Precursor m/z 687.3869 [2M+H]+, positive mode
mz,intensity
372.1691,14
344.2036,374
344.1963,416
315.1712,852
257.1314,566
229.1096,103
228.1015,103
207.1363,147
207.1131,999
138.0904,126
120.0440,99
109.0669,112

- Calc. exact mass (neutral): 343.1896
- Molecular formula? C19H25N3O3
- Resolved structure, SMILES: O=C(Nc1ccc(C(=O)N2CCOCC2)cc1)C1CC12CCNCC2
- Instrument: Bruker timsTOF Pro 2
- Collision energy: 60 eV
- Collision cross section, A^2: 268.4
